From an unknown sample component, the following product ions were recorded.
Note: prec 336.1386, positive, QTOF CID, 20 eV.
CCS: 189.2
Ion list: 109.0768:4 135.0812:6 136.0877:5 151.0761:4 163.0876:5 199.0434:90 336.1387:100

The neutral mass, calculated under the [M+H]+ assumption, is 336.1386 - 1.0073 = 335.1313 Da.
Against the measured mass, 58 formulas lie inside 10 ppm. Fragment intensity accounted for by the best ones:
C16H19ClFN5 +0.1 ppm, 100%
C9H21N9OS2 +0.8 ppm, 100%
C16H21N3O3S +2.9 ppm, 100%
Equal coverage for C16H21N3O3S and C16H19ClFN5 in the MS/MS; the formula we report is C16H21N3O3S (+2.9 ppm, RDBE 8).
Assigned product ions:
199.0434 C9H11O3S+, loss of C7H11N3
136.0877 C7H10N3+, loss of C9H12O3S
135.0812 C9H11O+, loss of C7H11N3O2S
109.0768 C6H9N2+, loss of C10H13NO3S
Fragmentation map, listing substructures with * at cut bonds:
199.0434 *S(=O)(=O)c1ccc(OCC)c(C)c1
136.0877 *N1Cc2c[nH]nc2C(C)C1
135.0812 *c1ccc(OCC)c(C)c1
Hence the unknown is CCOc1ccc(S(=O)(=O)N2Cc3c[nH]nc3C(C)C2)cc1C, corresponding to C16H21N3O3S.
